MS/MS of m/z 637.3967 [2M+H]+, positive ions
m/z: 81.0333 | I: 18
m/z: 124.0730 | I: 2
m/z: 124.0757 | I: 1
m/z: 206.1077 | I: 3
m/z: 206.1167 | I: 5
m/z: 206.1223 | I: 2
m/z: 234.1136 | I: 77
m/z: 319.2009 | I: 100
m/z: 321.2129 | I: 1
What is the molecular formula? C18H26N2O3
MS2 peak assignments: 319.2009 C18H27N2O3+; 234.1136 C13H16NO3+; 81.0333 C5H5O+
Unsaturation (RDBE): 7
What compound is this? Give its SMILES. C1CCN(Cc2ccc(C(=O)N3CCOC4CCCC43)o2)CC1
Instrument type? Bruker timsTOF Pro 2
Energy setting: stepped 20/40/60 eV
Collision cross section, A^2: 249.0
